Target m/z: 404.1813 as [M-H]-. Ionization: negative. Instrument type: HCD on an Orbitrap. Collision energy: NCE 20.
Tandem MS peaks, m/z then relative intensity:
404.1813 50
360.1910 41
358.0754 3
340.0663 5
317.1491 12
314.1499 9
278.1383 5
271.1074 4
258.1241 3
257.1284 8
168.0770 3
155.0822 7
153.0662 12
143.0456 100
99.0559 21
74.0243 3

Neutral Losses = CO2 (carbon dioxide) to 360.1910
Formula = C20H27N3O6
Smiles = C(C)OC(=O)C(CCc1ccccc1)NC(C)C(=O)N1C(=O)N(C)CC1C(=O)O
Name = imidapril
